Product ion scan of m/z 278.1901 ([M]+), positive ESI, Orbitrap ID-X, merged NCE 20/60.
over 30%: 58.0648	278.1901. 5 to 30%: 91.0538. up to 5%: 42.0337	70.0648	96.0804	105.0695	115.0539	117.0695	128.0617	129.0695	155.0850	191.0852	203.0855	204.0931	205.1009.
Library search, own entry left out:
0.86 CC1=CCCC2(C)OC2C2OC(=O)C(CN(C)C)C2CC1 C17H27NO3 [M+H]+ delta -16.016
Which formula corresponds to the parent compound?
C20H24N+
Can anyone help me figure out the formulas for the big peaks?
58.0648 C3H8N+
Are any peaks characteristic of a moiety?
58.0648 = dimethyliminium
Give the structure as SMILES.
C[N+]1(C)CCC(=C(c2ccccc2)c2ccccc2)CC1
Compound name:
Diphemanil
